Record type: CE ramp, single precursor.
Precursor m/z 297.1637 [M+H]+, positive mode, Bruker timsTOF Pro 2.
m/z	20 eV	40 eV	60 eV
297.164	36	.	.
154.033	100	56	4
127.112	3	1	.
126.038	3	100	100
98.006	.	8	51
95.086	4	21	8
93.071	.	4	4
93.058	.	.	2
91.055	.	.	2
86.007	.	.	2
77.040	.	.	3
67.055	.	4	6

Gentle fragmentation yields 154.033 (C7H8NOS+) as the main ion, while stronger fragmentation makes 126.038 (C6H8NS+) the main ion.
{"fragments": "154.033 C7H8NOS+; 126.038 C6H8NS+; 98.006 C4H4NS+; 95.086 C7H11+", "formula": "C15H24N2O2S", "smiles": "COC1(C)CC(NC(=O)CCCc2nccs2)C1(C)C"}
